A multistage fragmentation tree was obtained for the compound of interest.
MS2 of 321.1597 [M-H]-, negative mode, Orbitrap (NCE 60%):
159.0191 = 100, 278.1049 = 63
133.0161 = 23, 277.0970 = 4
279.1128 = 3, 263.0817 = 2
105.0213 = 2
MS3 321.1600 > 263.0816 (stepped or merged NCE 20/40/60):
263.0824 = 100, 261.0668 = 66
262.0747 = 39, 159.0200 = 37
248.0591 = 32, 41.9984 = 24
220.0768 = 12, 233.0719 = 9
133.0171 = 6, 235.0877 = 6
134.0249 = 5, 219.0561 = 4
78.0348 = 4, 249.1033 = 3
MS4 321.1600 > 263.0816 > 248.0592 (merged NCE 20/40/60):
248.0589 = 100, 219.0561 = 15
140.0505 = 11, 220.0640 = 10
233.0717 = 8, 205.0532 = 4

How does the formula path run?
C20H21N2O2- -(C4H10)-> C16H11N2O2- -(CH3)-> C15H8N2O2-
Based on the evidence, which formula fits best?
C20H22N2O2
Tentative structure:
CC(C)c1ccc(-c2nc(=O)n(C(C)C)c3ccc(O)cc23)cc1
